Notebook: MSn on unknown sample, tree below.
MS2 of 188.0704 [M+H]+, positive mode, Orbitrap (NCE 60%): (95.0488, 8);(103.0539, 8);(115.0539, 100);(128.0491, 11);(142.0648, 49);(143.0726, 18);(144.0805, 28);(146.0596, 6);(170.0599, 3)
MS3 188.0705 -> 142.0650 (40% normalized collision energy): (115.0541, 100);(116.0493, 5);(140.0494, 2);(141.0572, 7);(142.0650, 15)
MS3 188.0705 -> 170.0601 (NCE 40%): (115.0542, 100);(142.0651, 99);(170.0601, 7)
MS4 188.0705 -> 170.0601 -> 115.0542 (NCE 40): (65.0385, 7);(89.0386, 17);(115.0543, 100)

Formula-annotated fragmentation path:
C11H10NO2+ -(CH2O2)-> C10H8N+
C11H10NO2+ -(H2O)-> C11H8NO+ -(C2HNO)-> C9H7+
Formula: C11H9NO2
Smiles: n1c(C)c(C(=O)O)cc2ccccc12
